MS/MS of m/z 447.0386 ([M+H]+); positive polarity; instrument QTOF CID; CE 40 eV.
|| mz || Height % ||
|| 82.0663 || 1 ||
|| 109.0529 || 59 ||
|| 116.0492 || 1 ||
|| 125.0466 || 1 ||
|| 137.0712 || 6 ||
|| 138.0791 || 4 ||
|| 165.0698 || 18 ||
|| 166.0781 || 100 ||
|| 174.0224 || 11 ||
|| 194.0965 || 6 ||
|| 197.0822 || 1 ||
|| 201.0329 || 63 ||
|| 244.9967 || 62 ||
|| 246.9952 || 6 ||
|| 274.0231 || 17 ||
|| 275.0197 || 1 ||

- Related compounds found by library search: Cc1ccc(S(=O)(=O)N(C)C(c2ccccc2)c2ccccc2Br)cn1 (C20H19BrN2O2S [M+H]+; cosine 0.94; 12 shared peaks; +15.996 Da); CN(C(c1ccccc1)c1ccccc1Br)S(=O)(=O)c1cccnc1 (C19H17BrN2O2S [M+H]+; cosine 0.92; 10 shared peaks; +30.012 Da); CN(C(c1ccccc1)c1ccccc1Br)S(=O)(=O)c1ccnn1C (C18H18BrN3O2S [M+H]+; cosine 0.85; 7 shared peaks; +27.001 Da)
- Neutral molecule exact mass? 446.0300
- Anyone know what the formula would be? C20H19BrN2O3S
- Annotate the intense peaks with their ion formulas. 274.0231 C14H13BrN+; 244.9967 C13H10Br+; 201.0329 C7H9N2O3S+; 194.0965 C14H12N+; 174.0224 C6H8NO3S+; 166.0781 C13H10+; 165.0698 C13H9+; 109.0529 C6H7NO+
- Substructures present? methoxy; sulfonamide; benzene ring; pyridine; aryl bromide
- SMILES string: COc1cncc(S(=O)(=O)N(C)C(c2ccccc2)c2ccccc2Br)c1
